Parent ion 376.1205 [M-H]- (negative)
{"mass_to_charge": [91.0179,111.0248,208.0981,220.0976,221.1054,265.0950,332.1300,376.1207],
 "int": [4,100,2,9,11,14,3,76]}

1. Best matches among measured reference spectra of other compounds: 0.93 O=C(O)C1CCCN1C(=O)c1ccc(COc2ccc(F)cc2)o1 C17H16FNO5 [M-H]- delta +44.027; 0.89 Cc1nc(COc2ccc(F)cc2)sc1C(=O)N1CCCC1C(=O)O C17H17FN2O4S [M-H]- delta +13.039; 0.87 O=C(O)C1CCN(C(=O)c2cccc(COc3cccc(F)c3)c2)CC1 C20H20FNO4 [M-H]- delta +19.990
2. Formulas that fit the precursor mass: C19H20FNO6 (+0.8 ppm), C13H21F5N3O2P (-3.7 ppm), C17H19F4NO4 (+7.3 ppm); 103 CHNOPSFCl formulas within 10 ppm
3. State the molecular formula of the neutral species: C19H20FNO6
4. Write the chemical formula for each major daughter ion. 332.1300 C18H19FNO4-; 265.0950 C13H15NO5-; 220.0976 C12H14NO3-; 111.0248 C6H4FO-; 91.0179 C6H3O-
5. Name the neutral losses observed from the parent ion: CO2 (carbon dioxide) to 332.1300
6. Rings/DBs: 10
7. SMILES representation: O=C(NC(C(=O)O)C1CCCOC1)c1ccc(COc2ccc(F)cc2)o1
8. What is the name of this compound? 2-({5-[(4-fluorophenoxy)methyl]furan-2-yl}formamido)-2-(oxan-3-yl)acetic acid
9. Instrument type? Bruker timsTOF Pro 2
10. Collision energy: 20/40/60 eV combined
11. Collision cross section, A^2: 202.3
